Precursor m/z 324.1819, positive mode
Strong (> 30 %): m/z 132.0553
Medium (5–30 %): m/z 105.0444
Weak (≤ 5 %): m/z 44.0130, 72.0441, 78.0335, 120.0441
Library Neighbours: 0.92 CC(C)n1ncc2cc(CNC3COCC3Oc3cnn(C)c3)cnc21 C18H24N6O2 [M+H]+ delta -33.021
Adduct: [M+H]+
Neutral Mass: 323.1746
Candidate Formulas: C18H21N5O (0.0 ppm), C10H22F5N5O (+0.5 ppm), C14H26FNO6 (+0.6 ppm), C17H25NO5 (+4.2 ppm); 11 CHNOPSFCl formulas within 5 ppm
Formula: C18H21N5O
Precursor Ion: C18H22N5O+
Groups: amide; aniline nitrogen; benzene ring; pyrazole; pyrimidine
Smiles: CCN(CC)C(=O)c1ccc(NCc2cnc3ccnn3c2)cc1
Instrument: Orbitrap ID-X
Collision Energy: NCE 60%
